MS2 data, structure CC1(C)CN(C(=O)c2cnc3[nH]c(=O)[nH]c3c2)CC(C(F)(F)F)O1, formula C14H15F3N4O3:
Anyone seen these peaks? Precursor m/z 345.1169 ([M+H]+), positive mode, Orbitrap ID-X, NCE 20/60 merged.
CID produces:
{55.054, 0.05} <C4H7+>, {70.029, 0.08} <C3H4NO+>, {74.004, 0.05}, {81.045, 0.03}, {93.045, 0.04}, {106.040, 0.04} <C5H4N3+>, {121.040, 0.05}, {122.035, 0.12}, {134.035, 0.04} <C6H4N3O+>, {135.043, 0.06} <C6H5N3O+>, {136.051, 0.38} <C6H6N3O+>, {137.035, 0.05}, {148.051, 0.21}, {152.046, 0.21}, {162.030, 0.43} <C7H4N3O2+>, {162.041, 0.06}, {164.046, 0.68} <C7H6N3O2+>, {190.098, 0.12}, {191.057, 0.12} <C8H7N4O2+>, {345.117, 1.00} <C14H16F3N4O3+>
